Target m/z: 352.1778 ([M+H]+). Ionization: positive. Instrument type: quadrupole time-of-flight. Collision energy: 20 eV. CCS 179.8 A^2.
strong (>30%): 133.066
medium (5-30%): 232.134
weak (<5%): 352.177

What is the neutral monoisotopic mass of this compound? 351.1695. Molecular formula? C19H21N5O2. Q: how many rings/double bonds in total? 12. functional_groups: methoxy; tertiary amine; benzene ring; pyrrolidine. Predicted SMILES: COC1CC(c2nnc3cnccn23)N(Cc2ccc3c(c2)CCO3)C1. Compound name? (2S,4R)-1-[(2,3-dihydro-1-benzofuran-5-yl)methyl]-4-methoxy-2-{[1,2,4]triazolo[4,3-a]pyrazin-3-yl}pyrrolidine.
